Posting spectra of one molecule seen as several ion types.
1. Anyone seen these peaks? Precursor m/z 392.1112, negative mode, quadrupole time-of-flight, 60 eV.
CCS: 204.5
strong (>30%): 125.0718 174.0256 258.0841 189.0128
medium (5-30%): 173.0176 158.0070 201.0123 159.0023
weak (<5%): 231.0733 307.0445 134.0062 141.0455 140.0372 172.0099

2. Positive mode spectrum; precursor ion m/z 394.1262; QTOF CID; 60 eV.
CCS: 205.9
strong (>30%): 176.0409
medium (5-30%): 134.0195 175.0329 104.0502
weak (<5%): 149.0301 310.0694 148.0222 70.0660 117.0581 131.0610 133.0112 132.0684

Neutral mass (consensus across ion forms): 393.1185 from 392.1112 as [M-H]-; 393.1189 from 394.1262 as [M+H]+
{"formula": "C18H23N3O3S2", "fragments": "from the [M-H]- precursor, 258.0841 C14H14N2OS-; 201.0123 C10H5N2OS-; 173.0176 C9H5N2S-; 158.0070 C9H4NS-; 134.0062 C7H4NS-", "smiles": "CCCCC(=O)Nc1nc(-c2ccc(S(=O)(=O)N3CCCC3)cc2)cs1"}
